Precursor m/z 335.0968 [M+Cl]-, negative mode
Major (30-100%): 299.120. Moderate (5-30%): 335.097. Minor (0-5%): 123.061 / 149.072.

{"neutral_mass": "300.1274", "formula": "C17H17FN2O2", "precursor_ion": "C17H17ClFN2O2-", "fragments": "299.120 C17H16FN2O2-", "smiles": "n1cc(NC(=O)C(C)c2cccc(F)c2)cc2c1CCOC2", "instrument": "Orbitrap ID-X", "collision_energy": "NCE 15/20/60 merged"}
